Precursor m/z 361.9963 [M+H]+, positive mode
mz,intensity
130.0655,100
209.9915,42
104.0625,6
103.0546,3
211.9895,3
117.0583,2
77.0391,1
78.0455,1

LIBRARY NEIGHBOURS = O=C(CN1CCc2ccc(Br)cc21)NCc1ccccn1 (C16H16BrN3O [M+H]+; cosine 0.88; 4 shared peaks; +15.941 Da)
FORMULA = C15H12BrN3OS
FRAGMENTS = 209.9915 C9H9BrN+, 130.0655 C9H8N+, 104.0625 C8H8+, 103.0546 C8H7+
RDBE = 11
SMILES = Brc1ccc2c(c1)N(Cc1nnc(-c3cccs3)o1)CC2
INSTRUMENT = Bruker timsTOF Pro 2
COLLISION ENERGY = 60 eV
CCS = 178.1
